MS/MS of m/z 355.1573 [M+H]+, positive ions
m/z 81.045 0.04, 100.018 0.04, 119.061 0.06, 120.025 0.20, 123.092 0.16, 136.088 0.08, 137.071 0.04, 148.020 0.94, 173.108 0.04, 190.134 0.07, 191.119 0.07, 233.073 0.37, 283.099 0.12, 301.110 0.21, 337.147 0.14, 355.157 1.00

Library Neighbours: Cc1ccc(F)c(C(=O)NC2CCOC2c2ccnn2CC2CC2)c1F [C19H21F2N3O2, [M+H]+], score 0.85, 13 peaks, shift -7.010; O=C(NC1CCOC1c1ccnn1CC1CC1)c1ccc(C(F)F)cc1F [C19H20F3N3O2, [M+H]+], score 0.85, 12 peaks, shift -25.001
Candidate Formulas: C19H19FN4O2 (+2.3 ppm), C15H27FO6S (-3.4 ppm), C18H23FO6 (+6.1 ppm); 69 CHNOPSFCl formulas within 10 ppm
Formula: C19H19FN4O2
Groups: amide, nitrile, benzene ring, pyrazole, aryl fluoride
Smiles: O=C(NC1CCOC1c1cnn(CC2CC2)c1)c1ccc(F)c(C#N)c1
Instrument: Bruker timsTOF Pro 2
Collision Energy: 20/40/60 eV combined
Ccs: 194.9
